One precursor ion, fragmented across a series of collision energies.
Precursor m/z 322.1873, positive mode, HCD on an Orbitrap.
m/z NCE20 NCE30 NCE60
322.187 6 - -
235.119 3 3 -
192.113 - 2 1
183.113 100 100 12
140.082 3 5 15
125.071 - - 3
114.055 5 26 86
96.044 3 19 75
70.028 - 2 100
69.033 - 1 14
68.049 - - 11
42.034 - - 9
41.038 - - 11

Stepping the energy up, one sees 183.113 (C9H15N2O2+) lose its lead to 70.028 (C3H4NO+).
ADDUCT: [M+H]+
FORMULA: C15H23N5O3
SMILES: CN(C)c1ccc(OC2CCN(C(=O)N3CCOCC3)C2)nn1
